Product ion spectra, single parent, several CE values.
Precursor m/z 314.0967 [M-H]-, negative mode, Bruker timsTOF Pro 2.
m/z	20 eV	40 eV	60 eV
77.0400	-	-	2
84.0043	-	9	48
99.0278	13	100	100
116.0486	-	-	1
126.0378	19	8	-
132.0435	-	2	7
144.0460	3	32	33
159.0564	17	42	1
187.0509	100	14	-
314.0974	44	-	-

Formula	C16H17N3O2S
Smiles	CC(C)c1ncsc1C(=O)NC1Cc2ccccc2NC1=O
